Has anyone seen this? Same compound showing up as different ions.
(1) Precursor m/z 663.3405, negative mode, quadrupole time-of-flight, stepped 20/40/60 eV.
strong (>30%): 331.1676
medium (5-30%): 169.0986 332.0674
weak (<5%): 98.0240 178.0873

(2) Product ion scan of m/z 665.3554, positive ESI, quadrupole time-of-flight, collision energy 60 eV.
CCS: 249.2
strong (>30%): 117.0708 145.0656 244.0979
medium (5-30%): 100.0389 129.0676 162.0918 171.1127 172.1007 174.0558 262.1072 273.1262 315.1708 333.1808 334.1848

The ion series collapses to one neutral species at 332.1739 from 663.3405 as [2M-H]-, 332.1741 from 665.3554 as [2M+H]+.
{"formula": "C18H24N2O4", "fragments": "from the [2M+H]+ precursor, 244.0979 C14H14NO3+, 162.0918 C10H12NO+, 145.0656 C10H9O+, 129.0676 C5H9N2O2+, 117.0708 C9H9+", "smiles": "CC(C)N1CC(C(=O)NCC(Cc2ccccc2)C(=O)O)CC1=O", "name": "2-benzyl-3-{[5-oxo-1-(propan-2-yl)pyrrolidin-3-yl]formamido}propanoic acid"}
